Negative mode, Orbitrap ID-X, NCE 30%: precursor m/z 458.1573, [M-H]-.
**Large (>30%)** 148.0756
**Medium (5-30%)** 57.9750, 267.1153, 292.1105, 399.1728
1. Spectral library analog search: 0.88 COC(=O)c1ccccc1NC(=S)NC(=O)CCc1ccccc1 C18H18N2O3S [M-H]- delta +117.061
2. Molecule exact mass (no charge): 459.1650
3. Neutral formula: C23H29N3O3S2
4. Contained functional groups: amide, aniline nitrogen, sulfonamide, benzene ring
5. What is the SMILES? CN(C1CCCCC1)S(=O)(=O)c1ccc(NC(=S)NC(=O)CCc2ccccc2)cc1
